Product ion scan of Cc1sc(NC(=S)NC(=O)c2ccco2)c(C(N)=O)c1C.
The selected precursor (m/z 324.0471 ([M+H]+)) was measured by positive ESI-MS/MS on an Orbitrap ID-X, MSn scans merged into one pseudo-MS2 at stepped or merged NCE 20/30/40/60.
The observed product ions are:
High, 30-100% | 95.0125
Mid, 5-30% | 195.9884 / 307.0206
Low, 0-5% | 53.0021 / 67.0177 / 110.0185
